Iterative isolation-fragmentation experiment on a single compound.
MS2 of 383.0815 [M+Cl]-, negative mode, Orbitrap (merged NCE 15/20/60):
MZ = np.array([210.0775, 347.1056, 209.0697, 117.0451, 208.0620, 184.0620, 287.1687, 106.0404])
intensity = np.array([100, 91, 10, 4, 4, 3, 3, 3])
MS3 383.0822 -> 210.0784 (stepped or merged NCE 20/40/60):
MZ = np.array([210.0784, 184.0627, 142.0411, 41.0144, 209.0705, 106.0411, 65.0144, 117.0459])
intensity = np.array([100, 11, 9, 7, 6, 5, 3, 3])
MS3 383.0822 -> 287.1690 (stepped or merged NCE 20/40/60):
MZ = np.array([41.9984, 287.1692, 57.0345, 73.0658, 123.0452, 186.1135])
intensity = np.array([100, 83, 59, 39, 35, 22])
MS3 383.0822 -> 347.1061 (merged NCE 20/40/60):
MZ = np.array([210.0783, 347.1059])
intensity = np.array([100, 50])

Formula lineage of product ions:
C18H13ClFN6O- -(C7H5ClFNO)-> C11H8N5-
C18H13ClFN6O- -(ClH)-> C18H12FN6O-
1. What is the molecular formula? C18H13FN6O
2. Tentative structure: Cc1c(C(=O)Nc2ccc(F)cc2)cnc2nc(-c3cccnc3)nn12
